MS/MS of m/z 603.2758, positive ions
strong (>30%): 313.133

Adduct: [2M+Na]+
Formula: C16H19FN2O2
Instrument: Bruker timsTOF Pro 2
Collision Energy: 40 eV
Ccs: 238.5
